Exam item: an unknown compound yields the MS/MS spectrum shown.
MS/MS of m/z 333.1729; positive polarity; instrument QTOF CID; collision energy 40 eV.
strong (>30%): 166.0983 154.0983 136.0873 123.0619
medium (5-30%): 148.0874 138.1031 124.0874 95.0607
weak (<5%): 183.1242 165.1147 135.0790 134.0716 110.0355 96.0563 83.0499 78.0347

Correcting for [M+H]+, the parent compound comes out at 333.1729 - 1.0073 = 332.1656 Da.
Of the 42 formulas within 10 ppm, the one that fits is C17H21FN4O2 (+2.3 ppm, RDBE 9).
Taking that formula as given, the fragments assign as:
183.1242 C8H15N4O+, loss of C9H7FO
148.0874 C8H10N3+, loss of C9H12FNO2
138.1031 C7H12N3+, loss of C10H10FNO2
136.0873 C7H10N3+, loss of C10H12FNO2
124.0874 C6H10N3+, loss of C11H12FNO2
123.0619 C8H8F+, loss of C9H14N4O2
83.0499 C5H7O+, loss of C12H15FN4O
Answer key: 2-(2-fluoro-5-methylphenyl)-N-{[(2S,3S)-2-(5-methyl-4H-1,2,4-triazol-3-yl)oxolan-3-yl]methyl}acetamide (C17H21FN4O2); SMILES Cc1ccc(F)c(CC(=O)NCC2CCOC2c2nnc(C)[nH]2)c1
